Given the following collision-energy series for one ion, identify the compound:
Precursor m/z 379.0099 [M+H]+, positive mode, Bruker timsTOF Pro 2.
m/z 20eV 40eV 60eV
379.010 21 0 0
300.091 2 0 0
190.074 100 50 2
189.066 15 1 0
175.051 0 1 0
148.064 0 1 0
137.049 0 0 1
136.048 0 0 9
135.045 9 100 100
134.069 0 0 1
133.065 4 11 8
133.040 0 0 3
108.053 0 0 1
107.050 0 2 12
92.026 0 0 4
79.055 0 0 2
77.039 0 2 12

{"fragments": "189.066 C10H9N2O2+, 107.050 C7H7O+, 77.039 C6H5+", "formula": "C16H12BrFN2O3", "smiles": "COc1ccc(-c2nnc(COc3ccc(Br)cc3F)o2)cc1"}
